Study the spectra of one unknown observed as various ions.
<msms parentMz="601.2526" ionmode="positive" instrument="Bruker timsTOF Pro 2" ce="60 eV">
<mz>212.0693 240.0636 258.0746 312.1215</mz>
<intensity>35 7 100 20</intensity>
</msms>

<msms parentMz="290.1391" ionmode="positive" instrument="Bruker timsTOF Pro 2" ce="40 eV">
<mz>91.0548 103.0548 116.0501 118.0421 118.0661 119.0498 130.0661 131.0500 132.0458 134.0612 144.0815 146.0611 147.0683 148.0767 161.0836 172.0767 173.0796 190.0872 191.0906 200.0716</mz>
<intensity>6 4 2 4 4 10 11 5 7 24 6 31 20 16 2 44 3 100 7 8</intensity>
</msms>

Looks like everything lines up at 289.1317 from 601.2526 as [2M+Na]+, 289.1318 from 290.1391 as [M+H]+ neutral.
- What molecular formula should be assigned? C16H19NO4
- Assign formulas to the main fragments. from the [2M+Na]+ precursor, 312.1215 C16H19NNaO4+, 258.0746 C12H13NNaO4+, 240.0636 C12H11NNaO3+, 212.0693 C11H11NNaO2+
- SMILES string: C(N1Cc2ccccc2C1=O)C(C)(O)C(=O)OCC1CC1
- What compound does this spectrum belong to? cyclopropylmethyl 2-hydroxy-2-methyl-3-(1-oxo-2,3-dihydro-1H-isoindol-2-yl)propanoate
